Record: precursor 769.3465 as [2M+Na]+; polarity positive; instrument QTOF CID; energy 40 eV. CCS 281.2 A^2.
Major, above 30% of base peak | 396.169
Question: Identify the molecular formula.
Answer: C23H23N3O2
Question: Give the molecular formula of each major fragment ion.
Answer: 396.169 C23H23N3NaO2+
